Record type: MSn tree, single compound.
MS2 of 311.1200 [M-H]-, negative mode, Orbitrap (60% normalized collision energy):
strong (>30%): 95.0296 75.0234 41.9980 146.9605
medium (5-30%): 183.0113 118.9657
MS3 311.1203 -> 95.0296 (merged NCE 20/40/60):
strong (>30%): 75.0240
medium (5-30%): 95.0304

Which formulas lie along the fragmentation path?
C18H16FN2O2- -(C12H12N2O2)-> C6H4F-
Deduce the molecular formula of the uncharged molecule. C18H17FN2O2
Output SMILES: O=C(NCC1CC(=O)N(c2ccccc2)C1)c1ccccc1F
